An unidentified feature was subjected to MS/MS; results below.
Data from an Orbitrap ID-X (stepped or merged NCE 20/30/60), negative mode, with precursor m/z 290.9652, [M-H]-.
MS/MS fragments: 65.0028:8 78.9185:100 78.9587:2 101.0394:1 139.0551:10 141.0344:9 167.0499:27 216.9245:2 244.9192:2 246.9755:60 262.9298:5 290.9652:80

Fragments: 246.9755 C12H8BrO-, 167.0499 C12H7O-, 139.0551 C11H7-, 78.9185 Br-
Neutral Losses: CO2 (carbon dioxide) to 246.9755
Formula: C13H9BrO3
Rdbe: 9
Groups: carboxylic acid, phenol, benzene ring, aryl bromide
Smiles: O=C(O)c1cc(-c2ccccc2)cc(Br)c1O
